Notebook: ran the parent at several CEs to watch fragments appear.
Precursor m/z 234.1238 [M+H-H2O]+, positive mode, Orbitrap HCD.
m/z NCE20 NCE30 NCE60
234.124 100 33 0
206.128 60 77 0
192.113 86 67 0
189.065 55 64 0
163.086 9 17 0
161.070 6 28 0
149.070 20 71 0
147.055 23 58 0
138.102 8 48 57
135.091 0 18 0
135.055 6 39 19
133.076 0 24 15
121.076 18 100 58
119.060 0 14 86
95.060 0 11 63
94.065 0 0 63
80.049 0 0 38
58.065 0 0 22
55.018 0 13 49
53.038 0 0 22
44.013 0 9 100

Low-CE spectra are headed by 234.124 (C12H16N3O2+); high-CE spectra are headed by 44.013 (CH2NO+).
{"fragments": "206.128 C11H16N3O+; 192.113 C10H14N3O+; 189.065 C10H9N2O2+; 163.086 C9H11N2O+; 161.070 C9H9N2O+; 149.070 C8H9N2O+; 147.055 C8H7N2O+; 138.102 C7H12N3+", "formula": "C12H17N3O3", "smiles": "CCN1C(=O)CCC(C(=O)O)C1c1cnn(C)c1"}
